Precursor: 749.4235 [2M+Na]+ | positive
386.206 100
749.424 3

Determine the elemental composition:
C19H29N3O4
Ion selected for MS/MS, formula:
C38H58N6NaO8+
Instrument:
Bruker timsTOF Pro 2
Which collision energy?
stepped 20/40/60 eV
CCS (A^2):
265.3
